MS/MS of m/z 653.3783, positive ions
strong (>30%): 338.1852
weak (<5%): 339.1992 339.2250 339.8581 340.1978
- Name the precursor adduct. [2M+Na]+
- Which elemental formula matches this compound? C18H25N3O2
- Anyone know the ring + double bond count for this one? 8
- Instrument: Bruker timsTOF Pro 2
- Energy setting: 40 eV
- CCS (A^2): 265.7
